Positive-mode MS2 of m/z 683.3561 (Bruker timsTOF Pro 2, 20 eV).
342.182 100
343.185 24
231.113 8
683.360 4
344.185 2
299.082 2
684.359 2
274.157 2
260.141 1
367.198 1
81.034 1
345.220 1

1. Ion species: [2M+H]+
2. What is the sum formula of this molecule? C19H23N3O3
3. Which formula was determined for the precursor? C38H47N6O6+
4. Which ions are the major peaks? 342.182 C19H24N3O3+, 231.113 C13H15N2O2+
5. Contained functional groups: amide, urea, benzene ring, furan
6. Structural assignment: CC1CC(NC(=O)NCc2cccc(C(=O)NCc3ccco3)c2)C1
